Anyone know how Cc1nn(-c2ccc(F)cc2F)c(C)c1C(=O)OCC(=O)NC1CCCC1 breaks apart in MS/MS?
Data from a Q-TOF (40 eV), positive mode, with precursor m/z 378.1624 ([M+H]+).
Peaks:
big peaks, 30-100%:
253.079 [C12H11F2N2O2+] 235.068 [C12H9F2N2O+]
mid-size peaks, 5-30%:
209.089 [C11H11F2N2+]
Ion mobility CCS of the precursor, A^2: 196.9
